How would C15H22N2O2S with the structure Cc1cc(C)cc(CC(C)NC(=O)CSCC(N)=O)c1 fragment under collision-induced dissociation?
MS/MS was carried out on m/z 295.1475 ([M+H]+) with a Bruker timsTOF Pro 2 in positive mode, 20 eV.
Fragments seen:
strong: m/z 119.086 [C9H11+]	147.117 [C11H15+]	176.144 [C12H18N+]	250.126 [C14H20NOS+]	278.121 [C15H20NO2S+]
medium: m/z 104.017 [C3H6NOS+]	132.012 [C4H6NO2S+]	159.117	164.144 [C11H18N+]	295.147 [C15H23N2O2S+]
weak: m/z 252.125
Collision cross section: 171.1
